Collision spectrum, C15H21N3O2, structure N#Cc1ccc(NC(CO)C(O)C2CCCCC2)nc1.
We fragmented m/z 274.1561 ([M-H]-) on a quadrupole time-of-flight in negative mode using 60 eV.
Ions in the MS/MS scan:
mz,intensity
117.0461,100
118.0421,56
91.0305,27
144.0580,5
142.0405,4
90.0356,3
103.0312,3
116.0245,2
CCS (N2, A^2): 169.2
